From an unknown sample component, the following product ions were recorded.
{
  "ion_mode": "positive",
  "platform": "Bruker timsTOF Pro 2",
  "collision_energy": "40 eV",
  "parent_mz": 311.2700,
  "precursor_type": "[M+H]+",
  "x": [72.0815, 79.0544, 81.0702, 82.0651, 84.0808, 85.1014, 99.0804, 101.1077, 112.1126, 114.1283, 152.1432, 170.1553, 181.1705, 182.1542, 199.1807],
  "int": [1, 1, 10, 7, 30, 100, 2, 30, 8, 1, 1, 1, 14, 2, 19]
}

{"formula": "C18H34N2O2", "groups": "amide; pyrrolidine", "smiles": "CC(C)CCC(=O)NCC1CCN(C(=O)C(C)(C)C(C)C)C1", "name": "4-methyl-N-{[1-(2,2,3-trimethylbutanoyl)pyrrolidin-3-yl]methyl}pentanamide"}
